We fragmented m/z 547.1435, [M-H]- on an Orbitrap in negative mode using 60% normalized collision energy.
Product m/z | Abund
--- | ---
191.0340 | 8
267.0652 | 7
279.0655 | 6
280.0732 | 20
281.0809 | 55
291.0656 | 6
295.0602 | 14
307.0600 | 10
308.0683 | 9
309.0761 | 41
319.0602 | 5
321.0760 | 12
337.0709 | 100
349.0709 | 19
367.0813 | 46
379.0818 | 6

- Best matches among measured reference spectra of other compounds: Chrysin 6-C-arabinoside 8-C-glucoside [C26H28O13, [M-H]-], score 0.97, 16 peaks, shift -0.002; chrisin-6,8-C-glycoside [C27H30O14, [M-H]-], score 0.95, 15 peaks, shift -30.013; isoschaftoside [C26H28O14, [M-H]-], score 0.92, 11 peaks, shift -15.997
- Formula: C26H28O13
- Name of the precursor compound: Chrysin 6-C-glucoside 8-C-arabinoside
- Resolved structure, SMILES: O=c1cc(-c2ccccc2)oc2c(C3OCC(O)C(O)C3O)c(O)c(C3OC(CO)C(O)C(O)C3O)c(O)c12
- Genus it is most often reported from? Scutellaria
